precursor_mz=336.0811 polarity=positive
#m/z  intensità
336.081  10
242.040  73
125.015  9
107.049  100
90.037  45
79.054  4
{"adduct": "[M+H]+", "candidate_formulas": "C10H17F3NO6P (-2.2 ppm), C17H18ClNO2S (-2.5 ppm), C10H18ClN7S2 (-4.6 ppm); 46 CHNOPSFCl formulas within 5 ppm", "formula": "C17H18ClNO2S", "smiles": "O=C(Cc1ccccc1Cl)N1CCSC(c2ccco2)CC1", "instrument": "Orbitrap ID-X", "collision_energy": "NCE 20%"}
